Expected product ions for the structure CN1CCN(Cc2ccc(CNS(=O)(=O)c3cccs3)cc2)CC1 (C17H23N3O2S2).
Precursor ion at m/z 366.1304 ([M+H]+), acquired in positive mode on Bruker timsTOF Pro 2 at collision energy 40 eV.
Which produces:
strong (>30%): 118.0656 91.0545
medium (5-30%): 99.0920
weak (<5%): 130.9624 70.0656
Ion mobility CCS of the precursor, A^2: 180.0
